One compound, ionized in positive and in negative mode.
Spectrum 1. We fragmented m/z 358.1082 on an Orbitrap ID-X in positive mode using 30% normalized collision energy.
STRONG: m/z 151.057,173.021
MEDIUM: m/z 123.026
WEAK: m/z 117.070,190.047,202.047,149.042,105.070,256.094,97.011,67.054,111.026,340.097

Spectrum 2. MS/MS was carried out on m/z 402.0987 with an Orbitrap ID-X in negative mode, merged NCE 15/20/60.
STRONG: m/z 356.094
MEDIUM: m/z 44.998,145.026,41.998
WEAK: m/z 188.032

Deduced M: 357.1009 from 358.1082 as [M+H]+; 357.1005 from 402.0987 as [M+HCOO]-.
{"formula": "C17H18F3NO2S", "fragments": "from the [M+H]+ precursor, 190.047 C8H7F3NO+; 173.021 C8H4F3O+; 151.057 C9H11S+; 123.026 C7H7S+", "smiles": "O=C(NCCC(CCO)c1ccsc1)c1cccc(C(F)(F)F)c1", "name": "N-[5-hydroxy-3-(thiophen-3-yl)pentyl]-3-(trifluoromethyl)benzamide"}
